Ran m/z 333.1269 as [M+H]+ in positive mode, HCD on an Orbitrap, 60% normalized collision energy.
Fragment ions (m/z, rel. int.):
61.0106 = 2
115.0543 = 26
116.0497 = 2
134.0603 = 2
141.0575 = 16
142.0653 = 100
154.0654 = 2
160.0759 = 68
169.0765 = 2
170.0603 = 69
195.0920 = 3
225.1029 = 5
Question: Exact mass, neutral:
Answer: 332.1195
Question: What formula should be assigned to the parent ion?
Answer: C17H21N2O3S+
Question: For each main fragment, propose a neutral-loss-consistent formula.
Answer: 170.0603 C11H8NO+; 160.0759 C10H10NO+; 142.0653 C10H8N+
Question: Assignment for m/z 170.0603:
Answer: C11H8NO+
Question: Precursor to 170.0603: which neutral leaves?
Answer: C6H13NO2S
Question: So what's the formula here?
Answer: C17H20N2O3S
Question: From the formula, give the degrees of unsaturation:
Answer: 9
Question: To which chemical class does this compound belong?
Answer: Carboxylic acids and derivatives / Amino acids, peptides, and analogues
Question: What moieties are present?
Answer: ester; amide; methoxy; thioether; benzene ring
Question: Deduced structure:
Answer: COC(=O)C(CCSC)NC(=O)c1cccc(-n2cccc2)c1
